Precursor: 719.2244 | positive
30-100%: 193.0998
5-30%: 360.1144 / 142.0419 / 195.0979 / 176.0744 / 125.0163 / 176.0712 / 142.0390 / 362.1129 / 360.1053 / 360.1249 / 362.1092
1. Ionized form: [2M+H]+
2. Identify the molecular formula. C15H22ClN3O3S
3. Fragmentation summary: 360.1144 C15H23ClN3O3S+; 193.0998 C7H17N2O2S+; 142.0419 C7H9ClN+
4. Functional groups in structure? sulfonamide; urea; benzene ring; piperidine; aryl chloride
5. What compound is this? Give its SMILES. CCS(=O)(=O)N1CCC(NC(=O)NCc2ccccc2Cl)CC1
6. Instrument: Bruker timsTOF Pro 2
7. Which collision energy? 40 eV
